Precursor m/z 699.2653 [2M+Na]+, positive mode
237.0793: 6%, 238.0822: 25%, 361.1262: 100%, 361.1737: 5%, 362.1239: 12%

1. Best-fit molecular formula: C18H18N4O3
2. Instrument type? Bruker timsTOF Pro 2
3. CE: stepped 20/40/60 eV
4. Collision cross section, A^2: 261.6
